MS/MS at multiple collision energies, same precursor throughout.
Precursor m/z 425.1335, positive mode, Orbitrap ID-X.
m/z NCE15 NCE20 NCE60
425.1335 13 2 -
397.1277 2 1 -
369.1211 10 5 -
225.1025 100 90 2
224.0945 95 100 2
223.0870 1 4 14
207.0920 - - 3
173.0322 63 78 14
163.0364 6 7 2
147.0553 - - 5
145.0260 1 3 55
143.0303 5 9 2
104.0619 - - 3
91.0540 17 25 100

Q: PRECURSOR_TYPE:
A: [M+H]+
Q: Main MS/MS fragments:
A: 145.0260 C7H4F3+, 91.0540 C7H7+
Q: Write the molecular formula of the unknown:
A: C21H15F3N6O
Q: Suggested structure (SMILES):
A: c1(N(Cc2ccccc2)C(=O)c2nnn(-c3ccc(C(F)(F)F)cc3)n2)ccccn1
